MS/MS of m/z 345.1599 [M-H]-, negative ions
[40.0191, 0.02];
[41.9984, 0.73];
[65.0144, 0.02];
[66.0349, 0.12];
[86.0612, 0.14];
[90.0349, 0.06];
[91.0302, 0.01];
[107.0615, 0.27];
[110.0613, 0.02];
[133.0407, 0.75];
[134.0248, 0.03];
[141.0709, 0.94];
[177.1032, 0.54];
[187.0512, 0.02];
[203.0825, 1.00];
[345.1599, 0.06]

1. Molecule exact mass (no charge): 346.1681
2. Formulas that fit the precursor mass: C12H28FN2O6P (+0.8 ppm), C22H22N2O2 (-2.7 ppm), C13H24FN6O2P (-3.1 ppm), C15H27F4O2P (-3.8 ppm); 26 CHNOPSFCl formulas within 5 ppm
3. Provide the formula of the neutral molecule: C22H22N2O2
4. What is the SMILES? CC(C)C(=O)Nc1cccc(NC(=O)Cc2cccc3ccccc23)c1
5. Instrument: Orbitrap ID-X, MSn scans merged into one pseudo-MS2
6. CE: stepped or merged NCE 20/30/40/60
